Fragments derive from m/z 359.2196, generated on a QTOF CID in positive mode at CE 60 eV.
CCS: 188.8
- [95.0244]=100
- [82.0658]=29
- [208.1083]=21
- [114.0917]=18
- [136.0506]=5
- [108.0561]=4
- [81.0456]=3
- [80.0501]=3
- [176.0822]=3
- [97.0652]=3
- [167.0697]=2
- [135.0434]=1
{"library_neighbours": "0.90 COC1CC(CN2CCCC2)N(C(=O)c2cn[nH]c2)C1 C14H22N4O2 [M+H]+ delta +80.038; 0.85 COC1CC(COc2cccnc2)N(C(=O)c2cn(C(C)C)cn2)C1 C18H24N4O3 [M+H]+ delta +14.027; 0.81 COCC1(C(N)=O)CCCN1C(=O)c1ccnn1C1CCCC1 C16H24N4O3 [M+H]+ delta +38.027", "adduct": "[M+H]+", "formula": "C18H26N6O2", "precursor_ion": "C18H27N6O2+", "fragments": "208.1083 C10H14N3O2+; 136.0506 C6H6N3O+; 114.0917 C6H12NO+; 95.0244 C4H3N2O+; 82.0658 C5H8N+", "smiles": "C1(n2nccc2C(=O)N2CC(OC)CC2Cn2ccc(N)n2)CCCC1"}
